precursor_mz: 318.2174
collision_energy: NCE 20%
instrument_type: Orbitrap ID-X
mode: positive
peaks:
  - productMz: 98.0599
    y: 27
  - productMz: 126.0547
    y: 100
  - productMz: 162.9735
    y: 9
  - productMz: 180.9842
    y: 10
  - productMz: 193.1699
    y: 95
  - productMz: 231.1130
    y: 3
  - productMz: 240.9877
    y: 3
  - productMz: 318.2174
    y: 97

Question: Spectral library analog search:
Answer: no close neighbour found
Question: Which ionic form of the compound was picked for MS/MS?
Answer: [M+H]+
Question: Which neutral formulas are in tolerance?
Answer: C8H25F2N9O2 (+0.6 ppm), C18H27N3O2 (-0.6 ppm), C13H28ClN7 (+2.1 ppm); 7 CHNOPSFCl formulas within 5 ppm
Question: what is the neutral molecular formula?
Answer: C18H27N3O2
Question: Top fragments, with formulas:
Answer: 193.1699 C12H21N2+; 126.0547 C6H8NO2+; 98.0599 C5H8NO+
Question: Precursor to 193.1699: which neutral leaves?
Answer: C6H7NO2
Question: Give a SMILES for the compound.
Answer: O=C1CCCN1CC(=O)N1N=C2CCCCC2C12CCCCC2
